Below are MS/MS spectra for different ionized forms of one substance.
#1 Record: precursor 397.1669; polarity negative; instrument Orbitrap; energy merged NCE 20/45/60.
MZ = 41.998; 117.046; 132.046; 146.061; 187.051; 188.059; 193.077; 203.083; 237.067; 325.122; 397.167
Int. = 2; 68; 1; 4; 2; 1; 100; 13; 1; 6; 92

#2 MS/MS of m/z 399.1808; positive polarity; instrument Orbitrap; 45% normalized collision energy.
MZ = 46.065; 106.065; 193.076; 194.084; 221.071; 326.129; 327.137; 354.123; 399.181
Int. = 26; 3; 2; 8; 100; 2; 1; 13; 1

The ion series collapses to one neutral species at 398.1742 from 397.1669 as [M-H]-, 398.1735 from 399.1808 as [M+H]+.
FORMULA: C24H22N4O2
FRAGMENTS: from the [M+H]+ precursor, 354.123 C22H16N3O2+, 221.071 C14H9N2O+, 194.084 C13H10N2+, 46.065 C2H8N+
SMILES: C(=O)(Nc1ccc(CC(=O)N(C)C)cc1)c1ccc(-n2cnc3ccccc32)cc1
NAME: 4-(1H-1,3-benzodiazol-1-yl)-N-{4-[(dimethylcarbamoyl)methyl]phenyl}benzamide
